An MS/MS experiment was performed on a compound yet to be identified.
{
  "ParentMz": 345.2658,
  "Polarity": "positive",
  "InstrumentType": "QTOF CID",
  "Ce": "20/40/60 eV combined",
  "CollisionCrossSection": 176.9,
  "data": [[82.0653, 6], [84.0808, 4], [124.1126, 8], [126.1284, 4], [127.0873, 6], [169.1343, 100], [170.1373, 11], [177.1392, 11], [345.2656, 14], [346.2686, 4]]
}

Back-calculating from [M+H]+, 345.2658 - 1.0073 yields a neutral mass of 344.2585 Da.
At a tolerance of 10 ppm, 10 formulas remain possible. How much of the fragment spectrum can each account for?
C17H33FN4O2 -0.7 ppm, 83%
C18H37N2O2P -2.2 ppm, 83%
C20H32N4O +2.6 ppm, 90%
C19H37ClN2O -2.7 ppm, 83%
Looks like C20H32N4O is the answer: fragments fit, +2.6 ppm, RDBE 7.
Consistent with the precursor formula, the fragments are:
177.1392 C11H17N2+, loss of C9H16N2O
169.1343 C9H17N2O+, loss of C11H16N2
127.0873 C6H11N2O+, loss of C14H22N2
126.1284 C8H16N+, loss of C12H17N3O
124.1126 C8H14N+, loss of C12H19N3O
84.0808 C5H10N+, loss of C15H23N3O
82.0653 C5H8N+, loss of C15H25N3O
Substructure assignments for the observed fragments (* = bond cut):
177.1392 *N1CCCN(c2ccccc2)CC1
169.1343 *C(=O)NCC1CCN(CCC)C1
126.1284 *CC1CCN(CCC)C1
124.1126 *CC1CCN(CCC)C1
The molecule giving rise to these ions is CCCN1CCC(CNC(=O)N2CCCN(c3ccccc3)CC2)C1 (C20H32N4O).
